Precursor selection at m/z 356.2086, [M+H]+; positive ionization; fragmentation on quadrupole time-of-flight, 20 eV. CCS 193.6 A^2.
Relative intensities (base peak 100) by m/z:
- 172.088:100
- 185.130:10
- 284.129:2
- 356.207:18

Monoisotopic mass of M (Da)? 355.2008. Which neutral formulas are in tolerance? C13H31Cl2N7 (-1.3 ppm), C19H25N5O2 (+1.4 ppm), C15H31ClFN3O3 (-7.0 ppm), C12H30N5O5P (+8.1 ppm); 34 CHNOPSFCl formulas within 10 ppm. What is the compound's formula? C19H25N5O2. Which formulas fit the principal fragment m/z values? 185.130 C9H17N2O2+; 172.088 C10H10N3+. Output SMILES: CC(NCC(O)CC1(C#N)CCOCC1)c1ccc(-n2cncn2)cc1.
